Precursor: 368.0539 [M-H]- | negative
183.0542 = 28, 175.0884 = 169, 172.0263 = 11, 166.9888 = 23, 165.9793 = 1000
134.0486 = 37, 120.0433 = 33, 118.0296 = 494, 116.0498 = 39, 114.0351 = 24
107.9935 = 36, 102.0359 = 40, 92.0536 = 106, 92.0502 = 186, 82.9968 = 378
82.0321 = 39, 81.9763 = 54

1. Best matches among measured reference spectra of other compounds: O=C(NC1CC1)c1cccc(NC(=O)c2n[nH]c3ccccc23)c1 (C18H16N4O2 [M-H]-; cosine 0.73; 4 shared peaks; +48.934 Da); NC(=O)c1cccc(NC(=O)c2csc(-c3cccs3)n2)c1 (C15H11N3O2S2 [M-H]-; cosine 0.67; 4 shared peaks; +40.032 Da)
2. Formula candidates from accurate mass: C9H15F4N3O6S (-1.6 ppm), C18H15N3O2S2 (+1.6 ppm), C13H16ClN7S2 (+4.0 ppm), C10H22F2NO5PS2 (-9.0 ppm), C12H20NO8PS (-9.6 ppm); 147 CHNOPSFCl formulas within 10 ppm
3. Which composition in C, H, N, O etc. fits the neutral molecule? C18H15N3O2S2
4. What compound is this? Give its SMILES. N(C(=O)c1csc(-c2cccs2)n1)c1cccc(C(=O)NC2CC2)c1
5. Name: N-[3-(cyclopropylcarbamoyl)phenyl]-2-(thiophen-2-yl)-1,3-thiazole-4-carboxamide
6. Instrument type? Bruker timsTOF Pro 2
7. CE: 60 eV
8. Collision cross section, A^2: 197.5
